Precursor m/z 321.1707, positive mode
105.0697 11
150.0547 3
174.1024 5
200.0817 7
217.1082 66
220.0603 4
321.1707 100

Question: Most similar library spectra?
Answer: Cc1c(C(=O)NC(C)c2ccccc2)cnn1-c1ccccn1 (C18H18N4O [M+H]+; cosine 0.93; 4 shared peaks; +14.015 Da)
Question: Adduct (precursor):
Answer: [M+H]+
Question: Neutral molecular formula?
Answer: C19H20N4O
Question: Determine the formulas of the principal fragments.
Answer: 217.1082 C11H13N4O+, 200.0817 C11H10N3O+, 174.1024 C10H12N3+, 105.0697 C8H9+
Question: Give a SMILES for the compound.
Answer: CC(NC(=O)NCc1ccccc1-n1ccnc1)c1ccccc1
Question: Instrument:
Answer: Orbitrap ID-X
Question: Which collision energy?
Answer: 15% (normalized)
